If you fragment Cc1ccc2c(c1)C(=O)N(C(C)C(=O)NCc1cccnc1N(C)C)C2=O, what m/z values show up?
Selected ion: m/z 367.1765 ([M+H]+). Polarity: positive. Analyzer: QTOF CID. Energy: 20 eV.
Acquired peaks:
123.092 Th, 59 C7H11N2+
135.092 Th, 100 C8H11N2+
188.071 Th, 11 C11H10NO2+
216.066 Th, 4 C12H10NO3+
367.177 Th, 53 C20H23N4O3+
